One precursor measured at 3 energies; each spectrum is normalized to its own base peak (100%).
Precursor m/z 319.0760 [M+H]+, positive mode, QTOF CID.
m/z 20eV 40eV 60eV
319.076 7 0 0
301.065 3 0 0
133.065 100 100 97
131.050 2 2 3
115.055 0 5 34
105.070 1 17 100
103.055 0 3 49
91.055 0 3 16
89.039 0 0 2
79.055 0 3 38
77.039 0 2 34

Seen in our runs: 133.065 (C9H9O+) tops the low-energy scan, 105.070 (C8H9+) tops the high-energy scan.
1. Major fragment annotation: 133.065 C9H9O+, 115.055 C9H7+, 105.070 C8H9+, 103.055 C8H7+, 91.055 C7H7+, 79.055 C6H7+, 77.039 C6H5+
2. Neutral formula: C15H14N2O4S
3. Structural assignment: O=C(O)c1csc(CNC(=O)C2OCCc3ccccc32)n1
